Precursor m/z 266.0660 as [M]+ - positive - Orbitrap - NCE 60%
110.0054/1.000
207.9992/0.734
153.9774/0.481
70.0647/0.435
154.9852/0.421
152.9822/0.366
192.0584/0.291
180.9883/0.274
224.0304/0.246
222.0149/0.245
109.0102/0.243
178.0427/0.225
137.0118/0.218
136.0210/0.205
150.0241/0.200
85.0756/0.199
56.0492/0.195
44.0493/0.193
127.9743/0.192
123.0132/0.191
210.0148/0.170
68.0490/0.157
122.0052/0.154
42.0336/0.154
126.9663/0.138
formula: C11H14N4S2
fragments: 207.9992 C8H6N3S2+, 153.9774 C6H4NS2+, 110.0054 C5H4NS+
smiles: c1csc(C2=NN=C(N3CCNCC3)SC2)c1
name: ZERENEX ZXG007313
